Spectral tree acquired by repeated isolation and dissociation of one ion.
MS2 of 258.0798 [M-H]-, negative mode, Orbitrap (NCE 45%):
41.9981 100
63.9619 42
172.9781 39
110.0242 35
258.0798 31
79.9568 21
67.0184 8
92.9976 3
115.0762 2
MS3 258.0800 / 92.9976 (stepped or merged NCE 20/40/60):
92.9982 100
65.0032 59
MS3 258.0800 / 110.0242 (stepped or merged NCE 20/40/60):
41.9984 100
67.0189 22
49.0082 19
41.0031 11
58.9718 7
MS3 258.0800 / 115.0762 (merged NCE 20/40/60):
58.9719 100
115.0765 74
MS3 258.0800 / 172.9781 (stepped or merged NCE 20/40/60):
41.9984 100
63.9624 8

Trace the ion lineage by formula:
C11H16NO4S-, minus C6H15NO2S gives C5HO2-
C11H16NO4S-, minus C6H12O2S gives C5H4NO2-
C11H16NO4S-, minus C6H13 gives C5H3NO4S-
FORMULA: C11H17NO4S
SMILES: CCC(CC)CS(=O)(=O)NC(=O)c1ccco1
